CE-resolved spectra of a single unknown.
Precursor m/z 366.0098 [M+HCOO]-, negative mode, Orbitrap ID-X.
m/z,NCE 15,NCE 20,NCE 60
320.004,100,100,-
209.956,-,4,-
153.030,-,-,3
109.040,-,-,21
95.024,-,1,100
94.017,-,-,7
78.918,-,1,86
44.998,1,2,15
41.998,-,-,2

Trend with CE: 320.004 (C13H11BrN3O2-) dominant early, 95.024 (C4H3N2O-) dominant late.
- Identify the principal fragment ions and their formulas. 320.004 C13H11BrN3O2-, 109.040 C5H5N2O-, 95.024 C4H3N2O-, 78.918 Br-
- What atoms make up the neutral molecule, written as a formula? C13H12BrN3O2
- Molecule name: N-[(3-BROMOPHENYL)METHYL]-2-METHOXYPYRIMIDINE-5-CARBOXAMIDE
- Propose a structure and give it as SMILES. COc1ncc(C(=O)NCc2cccc(Br)c2)cn1
